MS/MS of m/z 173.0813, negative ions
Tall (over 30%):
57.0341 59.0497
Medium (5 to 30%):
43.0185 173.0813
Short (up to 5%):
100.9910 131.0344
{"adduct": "[M-H]-", "candidate_formulas": "C8H14O4 (-3.6 ppm), C9H15FS (+4.2 ppm)", "formula": "C8H14O4", "fragments": "59.0497 C3H7O-; 57.0341 C3H5O-; 43.0185 C2H3O-", "name": "3-(propan-2-yloxy)oxolane-3-carboxylic acid", "smiles": "CC(C)OC1(C(=O)O)CCOC1", "instrument": "Orbitrap ID-X", "collision_energy": "NCE 30%"}
